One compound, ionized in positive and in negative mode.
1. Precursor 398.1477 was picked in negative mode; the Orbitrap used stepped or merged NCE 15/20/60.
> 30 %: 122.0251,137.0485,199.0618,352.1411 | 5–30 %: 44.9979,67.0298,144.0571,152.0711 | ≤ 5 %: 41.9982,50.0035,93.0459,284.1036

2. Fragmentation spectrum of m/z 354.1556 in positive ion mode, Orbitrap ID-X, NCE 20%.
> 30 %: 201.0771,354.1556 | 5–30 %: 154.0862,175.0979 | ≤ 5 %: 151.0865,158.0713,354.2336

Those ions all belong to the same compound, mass 353.1495 from 398.1477 as [M+HCOO]-; 353.1483 from 354.1556 as [M+H]+.
{"formula": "C18H19N5O3", "fragments": "from the [M+HCOO]- precursor, 352.1411 C18H18N5O3-; 284.1036 C15H14N3O3-; 144.0571 C8H6N3-; 137.0485 C7H7NO2-; 67.0298 C3H3N2-", "smiles": "COc1ccc(OC)c(NC(=O)NCc2cccnc2-n2ccnc2)c1"}
